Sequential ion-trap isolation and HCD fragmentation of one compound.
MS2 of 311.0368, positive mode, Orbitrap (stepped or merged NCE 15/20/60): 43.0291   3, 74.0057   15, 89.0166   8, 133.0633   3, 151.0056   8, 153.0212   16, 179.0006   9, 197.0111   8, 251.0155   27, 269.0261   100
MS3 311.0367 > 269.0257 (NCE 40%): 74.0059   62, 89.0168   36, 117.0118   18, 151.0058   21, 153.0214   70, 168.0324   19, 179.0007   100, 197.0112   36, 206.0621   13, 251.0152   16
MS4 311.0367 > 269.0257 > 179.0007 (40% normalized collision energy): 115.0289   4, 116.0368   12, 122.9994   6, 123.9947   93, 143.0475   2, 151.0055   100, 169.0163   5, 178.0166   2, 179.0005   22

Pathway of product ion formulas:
C12H12ClN4O2S+ -(C2H2O)-> C10H10ClN4OS+
What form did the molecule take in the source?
[M+H]+
Write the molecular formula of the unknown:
C12H11ClN4O2S
Structure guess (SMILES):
CSc1nc(=O)c(-c2cc(Cl)ccc2NC(C)=O)n[nH]1
